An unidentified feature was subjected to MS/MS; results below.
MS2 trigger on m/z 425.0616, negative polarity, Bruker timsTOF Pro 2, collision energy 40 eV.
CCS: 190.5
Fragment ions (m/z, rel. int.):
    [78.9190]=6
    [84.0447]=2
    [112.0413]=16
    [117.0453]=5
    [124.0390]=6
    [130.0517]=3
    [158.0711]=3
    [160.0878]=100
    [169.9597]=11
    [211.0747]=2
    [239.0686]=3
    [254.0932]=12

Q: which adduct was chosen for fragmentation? [M-H]-
Molecular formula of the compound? C20H19BrN4O2
2D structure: c1(Br)cccc(N2CC(C(=O)N(C)Cc3nc4ccccc4[nH]3)CC2=O)c1
